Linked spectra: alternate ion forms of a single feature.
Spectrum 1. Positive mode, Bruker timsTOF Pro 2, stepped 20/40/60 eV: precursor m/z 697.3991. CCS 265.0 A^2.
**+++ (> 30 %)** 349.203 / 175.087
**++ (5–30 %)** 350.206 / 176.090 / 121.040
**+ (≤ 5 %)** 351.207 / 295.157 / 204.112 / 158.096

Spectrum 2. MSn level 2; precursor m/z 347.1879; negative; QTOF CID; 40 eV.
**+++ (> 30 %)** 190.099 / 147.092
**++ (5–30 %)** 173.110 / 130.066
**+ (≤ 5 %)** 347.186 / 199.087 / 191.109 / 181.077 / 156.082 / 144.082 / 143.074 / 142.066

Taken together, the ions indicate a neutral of 348.1959 from 697.3991 as [2M+H]+; 348.1952 from 347.1879 as [M-H]-.
Question: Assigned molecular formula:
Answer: C21H24N4O
Question: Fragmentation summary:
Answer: from the [M-H]- precursor, 190.099 C10H12N3O-; 173.110 C11H13N2-; 147.092 C9H11N2-; 144.082 C10H10N-; 130.066 C9H8N-
Question: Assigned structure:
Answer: Cc1ccc2[nH]cc(CCNC(=O)c3ccc(NCC4CC4)nc3)c2c1
